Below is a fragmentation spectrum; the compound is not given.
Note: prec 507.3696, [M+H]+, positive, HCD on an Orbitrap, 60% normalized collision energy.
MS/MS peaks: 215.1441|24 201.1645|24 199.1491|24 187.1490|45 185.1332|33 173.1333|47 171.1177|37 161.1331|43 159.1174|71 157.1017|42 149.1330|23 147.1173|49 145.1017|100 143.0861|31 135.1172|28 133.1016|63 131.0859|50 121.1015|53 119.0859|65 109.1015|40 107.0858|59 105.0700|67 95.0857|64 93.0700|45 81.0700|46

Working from [M+H]+: M = 507.3696 - 1.0073 = 506.3623 Da.
Within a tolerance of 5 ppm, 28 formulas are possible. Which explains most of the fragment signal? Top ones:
C31H46N4O2 +0.5 ppm, 100%
C31H54OS2 +1.4 ppm, 100%
C30H50O6 +3.1 ppm, 100%
Rather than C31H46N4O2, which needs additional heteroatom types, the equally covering C30H50O6 is selected (+3.1 ppm, RDBE 6).
Proposed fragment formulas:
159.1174 C12H15+, loss of C18H36O6
145.1017 C11H13+, loss of C19H38O6
133.1016 C10H13+, loss of C20H38O6
131.0859 C10H11+, loss of C20H40O6
121.1015 C9H13+, loss of C21H38O6
119.0859 C9H11+, loss of C21H40O6
107.0858 C8H11+, loss of C22H40O6
105.0700 C8H9+, loss of C22H42O6
95.0857 C7H11+, loss of C23H40O6
Pretty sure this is C1(O)CCC2(C)C(CCC3(C)C2CC=C2C4CC(C)(C)C(O)C(O)C4(CO)C(O)CC23C)C1(C)CO - formula checks out as C30H50O6.
What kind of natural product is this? Terpenoids > Triterpenoids > Oleanane triterpenoids
Reported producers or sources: Gymnema sylvestre, Camellia sasanqua, Camellia oleifera, among others
